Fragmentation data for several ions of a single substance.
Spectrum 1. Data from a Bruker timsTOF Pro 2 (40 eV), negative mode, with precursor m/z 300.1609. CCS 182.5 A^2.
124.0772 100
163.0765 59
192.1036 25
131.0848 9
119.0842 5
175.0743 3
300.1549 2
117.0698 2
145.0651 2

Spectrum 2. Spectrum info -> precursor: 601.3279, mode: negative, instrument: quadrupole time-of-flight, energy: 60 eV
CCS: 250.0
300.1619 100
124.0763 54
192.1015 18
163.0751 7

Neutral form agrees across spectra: 301.1682 from 300.1609 as [M-H]-; 301.1676 from 601.3279 as [2M-H]-.
Q: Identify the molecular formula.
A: C18H23NO3
Q: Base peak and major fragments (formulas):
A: from the [M-H]- precursor, 131.0848 C10H11-; 124.0772 C7H10NO-; 119.0842 C9H11-
Q: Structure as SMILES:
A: Cc1cccc(CC(CNC(=O)C2CC=CCC2)C(=O)O)c1
